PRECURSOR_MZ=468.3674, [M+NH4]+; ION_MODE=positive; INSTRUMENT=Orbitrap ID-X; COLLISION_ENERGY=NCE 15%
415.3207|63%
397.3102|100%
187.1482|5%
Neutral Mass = 450.3345
Formula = C27H46O5
Smiles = CCC1C(O)C2C(CC(O)C3(C)C(C(C)CC(C)C(=O)O)CCC23)C2(C)CCC(O)CC12
